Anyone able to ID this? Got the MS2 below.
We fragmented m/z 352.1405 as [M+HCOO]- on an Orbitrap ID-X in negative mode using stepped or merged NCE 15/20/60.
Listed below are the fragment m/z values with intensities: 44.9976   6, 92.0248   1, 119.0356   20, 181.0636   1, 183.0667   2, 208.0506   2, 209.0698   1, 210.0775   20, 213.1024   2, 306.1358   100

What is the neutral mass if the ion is [M+HCOO]-? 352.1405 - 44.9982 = 307.1423 Da.
Filtering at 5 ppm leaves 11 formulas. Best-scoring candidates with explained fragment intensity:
C13H22FNO6 -2.7 ppm, 83%
C9H18F5N5O -2.8 ppm, 83%
C17H17N5O -3.3 ppm, 100%
C9H19ClFN9 -4.2 ppm, 72%
Assigned: C17H17N5O; ppm error -3.3; rings + double bonds 12.
So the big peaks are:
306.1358 C17H16N5O-, loss of formic acid from the adduct (CH2O2)
210.0775 C11H8N5-, loss of C7H10O3
119.0356 C5H3N4-, loss of C13H15NO3
What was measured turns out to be O=C(Nc1cccc(-c2ccc3nncn3n2)c1)C1CCCC1, i.e. C17H17N5O.
